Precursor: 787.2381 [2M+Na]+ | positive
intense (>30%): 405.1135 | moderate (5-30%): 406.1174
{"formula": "C20H16F2N4O2", "precursor_ion": "C40H32F4N8NaO4+", "instrument": "Bruker timsTOF Pro 2", "collision_energy": "stepped 20/40/60 eV", "ccs": "277.4"}
